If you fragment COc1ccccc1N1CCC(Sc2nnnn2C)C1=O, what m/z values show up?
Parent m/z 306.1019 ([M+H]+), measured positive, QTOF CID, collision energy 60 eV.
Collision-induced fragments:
- abundant (30-100%): 120.0451; 77.0390; 121.0528; 146.0606; 136.0769
- less abundant (5-30%): 107.0497; 79.0547; 118.0657; 145.0531; 130.0661; 106.0658; 117.0578
CCS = 166.1
